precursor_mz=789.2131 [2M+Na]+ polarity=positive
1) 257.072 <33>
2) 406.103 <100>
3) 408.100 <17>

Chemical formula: C20H21N3OS2. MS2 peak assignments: 406.103 C20H21N3NaOS2+, 257.072 C12H14N2NaOS+. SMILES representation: O=C(CSCc1nc2ccccc2s1)N1CCN(c2ccccc2)CC1. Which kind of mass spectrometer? Bruker timsTOF Pro 2. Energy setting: 60 eV. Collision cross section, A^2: 280.8.
